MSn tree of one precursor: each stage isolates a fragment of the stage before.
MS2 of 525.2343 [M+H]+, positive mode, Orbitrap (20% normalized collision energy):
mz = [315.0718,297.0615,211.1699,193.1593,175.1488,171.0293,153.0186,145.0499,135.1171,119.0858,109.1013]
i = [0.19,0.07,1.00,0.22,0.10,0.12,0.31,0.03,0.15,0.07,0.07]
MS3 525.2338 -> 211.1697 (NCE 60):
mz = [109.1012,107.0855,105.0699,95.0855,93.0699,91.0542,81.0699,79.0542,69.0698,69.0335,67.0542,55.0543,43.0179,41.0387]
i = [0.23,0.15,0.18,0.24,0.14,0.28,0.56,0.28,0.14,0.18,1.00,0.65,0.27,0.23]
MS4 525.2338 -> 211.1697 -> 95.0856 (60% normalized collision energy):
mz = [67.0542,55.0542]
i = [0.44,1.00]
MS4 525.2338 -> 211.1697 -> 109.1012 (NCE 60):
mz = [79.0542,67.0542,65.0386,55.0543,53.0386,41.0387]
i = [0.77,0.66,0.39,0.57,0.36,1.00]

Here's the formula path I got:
C26H37O11+ -(C13H14O9)-> C13H23O2+ -(C6H12O2)-> C7H11+
C26H37O11+ -(C13H14O9)-> C13H23O2+ -(C5H10O2)-> C8H13+
Q: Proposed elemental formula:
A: C26H36O11
Q: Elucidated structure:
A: O(CC1OC(OC(C)CCC2C(C)=CC(=O)CC2(C)C)C(O)C(O)C1O)C(=O)c1cc(O)c(O)c(O)c1
